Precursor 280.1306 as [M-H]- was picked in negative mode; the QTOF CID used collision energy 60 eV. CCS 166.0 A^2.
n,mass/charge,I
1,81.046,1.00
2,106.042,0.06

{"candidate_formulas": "C13H19N3O4 (+1.1 ppm), C11H24NO5P (-4.7 ppm), C13H19F4NO (-8.5 ppm); 16 CHNOPSFCl formulas within 10 ppm", "formula": "C13H19N3O4", "precursor_ion": "C13H18N3O4-", "fragments": "106.042 C5H4N3-; 81.046 C4H5N2-", "smiles": "Cc1nc(C(=O)N(CCC(=O)O)CC2CCCO2)c[nH]1", "name": "3-[1-(2-methyl-1H-imidazol-4-yl)-N-[(oxolan-2-yl)methyl]formamido]propanoic acid"}
